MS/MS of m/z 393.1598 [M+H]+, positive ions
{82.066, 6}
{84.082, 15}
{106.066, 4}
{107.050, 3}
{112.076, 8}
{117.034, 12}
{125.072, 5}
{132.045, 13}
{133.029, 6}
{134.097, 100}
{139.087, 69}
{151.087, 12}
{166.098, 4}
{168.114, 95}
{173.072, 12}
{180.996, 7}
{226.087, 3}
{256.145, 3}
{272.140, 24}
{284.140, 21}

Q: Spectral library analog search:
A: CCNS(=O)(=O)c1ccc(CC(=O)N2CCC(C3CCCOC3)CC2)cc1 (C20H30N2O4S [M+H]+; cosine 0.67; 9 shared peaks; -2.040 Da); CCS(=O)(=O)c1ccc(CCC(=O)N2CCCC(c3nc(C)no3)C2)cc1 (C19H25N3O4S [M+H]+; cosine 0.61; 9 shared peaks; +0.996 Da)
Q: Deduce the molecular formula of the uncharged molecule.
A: C18H24N4O4S
Q: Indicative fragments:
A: 84.082 = tetrahydropyridinium (piperidine type)
Q: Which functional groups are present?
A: amide, sulfonamide, benzene ring, piperidine
Q: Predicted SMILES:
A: C1(c2nc(C)no2)CCCN(C(=O)Cc2ccc(S(=O)(=O)NCC)cc2)C1
Q: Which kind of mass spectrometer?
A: Bruker timsTOF Pro 2
Q: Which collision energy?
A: 40 eV
Q: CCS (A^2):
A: 188.8
